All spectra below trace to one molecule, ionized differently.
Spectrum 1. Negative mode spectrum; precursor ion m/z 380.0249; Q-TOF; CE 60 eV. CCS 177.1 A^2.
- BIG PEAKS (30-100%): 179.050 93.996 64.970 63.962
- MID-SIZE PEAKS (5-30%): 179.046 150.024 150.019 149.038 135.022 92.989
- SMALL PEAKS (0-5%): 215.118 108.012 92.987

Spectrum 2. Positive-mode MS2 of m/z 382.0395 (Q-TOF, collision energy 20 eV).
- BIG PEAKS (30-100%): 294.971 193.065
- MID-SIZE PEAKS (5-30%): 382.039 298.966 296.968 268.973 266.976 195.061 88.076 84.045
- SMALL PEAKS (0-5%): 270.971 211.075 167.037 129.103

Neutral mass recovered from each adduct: 381.0322 from 380.0249 as [M-H]-; 381.0322 from 382.0395 as [M+H]+.
Proposed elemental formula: C13H17Cl2N3O4S. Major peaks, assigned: from the [M+H]+ precursor, 294.971 C9H9Cl2N2O3S+; 266.976 C8H9Cl2N2O2S+; 193.065 C6H13N2O3S+; 88.076 C4H10NO+; 84.045 C4H6NO+. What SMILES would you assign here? CN(CC(=O)Nc1c(Cl)cccc1Cl)S(=O)(=O)N1CCOCC1. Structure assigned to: N-(2,6-dichlorophenyl)-2-[methyl(morpholine-4-sulfonyl)amino]acetamide.
